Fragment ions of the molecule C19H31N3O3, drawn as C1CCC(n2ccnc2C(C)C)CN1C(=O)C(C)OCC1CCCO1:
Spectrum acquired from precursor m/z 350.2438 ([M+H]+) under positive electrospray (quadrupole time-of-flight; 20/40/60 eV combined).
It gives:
67.0544 5
84.0808 57
85.0649 30
111.0923 3
129.0915 9
156.1022 2
212.1652 2
240.1598 18
350.2441 100
